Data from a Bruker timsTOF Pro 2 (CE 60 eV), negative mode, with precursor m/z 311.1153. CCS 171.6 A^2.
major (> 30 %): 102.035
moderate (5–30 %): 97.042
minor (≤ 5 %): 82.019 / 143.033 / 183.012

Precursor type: [M-H]-. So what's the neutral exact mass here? 312.1222. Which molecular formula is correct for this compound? C16H16N4O3. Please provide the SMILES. Cn1cc(OC2COCC2NC(=O)c2ccc(C#N)cc2)cn1.
